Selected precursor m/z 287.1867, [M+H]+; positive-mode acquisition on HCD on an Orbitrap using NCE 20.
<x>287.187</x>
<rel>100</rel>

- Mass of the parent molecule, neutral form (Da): 286.1794
- Which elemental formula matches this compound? C16H22N4O
